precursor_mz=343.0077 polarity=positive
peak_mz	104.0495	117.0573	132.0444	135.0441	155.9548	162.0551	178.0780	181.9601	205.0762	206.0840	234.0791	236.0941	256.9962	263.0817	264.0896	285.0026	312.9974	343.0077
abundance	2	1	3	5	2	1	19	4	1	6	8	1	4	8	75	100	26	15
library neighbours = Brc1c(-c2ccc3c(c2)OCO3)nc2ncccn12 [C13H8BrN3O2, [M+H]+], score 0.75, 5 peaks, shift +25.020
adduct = [M+H]+
neutral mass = 342.0004
formula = C16H11BrN2O2
fragments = 312.9974 C15H10BrN2O+; 285.0026 C14H10BrN2+; 264.0896 C16H12N2O2+; 263.0817 C16H11N2O2+; 234.0791 C15H10N2O+; 206.0840 C14H10N2+
class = Organoheterocyclic compounds > Azoles > Pyrazoles
smiles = Brc1cccc(-c2cc(-c3ccc4c(c3)OCO4)[nH]n2)c1
instrument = Orbitrap ID-X
collision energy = NCE 45
